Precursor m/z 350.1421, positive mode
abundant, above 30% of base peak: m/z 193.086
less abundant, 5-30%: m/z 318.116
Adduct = [M+H]+
Candidate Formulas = C18H23NO4S (+0.1 ppm), C12H24N5O3PS (+3.1 ppm), C15H21F2NO6 (+3.2 ppm), C11H20F5N5S (-3.2 ppm); 32 CHNOPSFCl formulas within 5 ppm
Formula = C18H23NO4S
Fragments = 318.116 C17H20NO3S+, 193.086 C11H13O3+
Smiles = CCOc1ccc(C(=O)NCC(OC)c2ccsc2)cc1OCC
Instrument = Orbitrap ID-X
Collision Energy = NCE 20
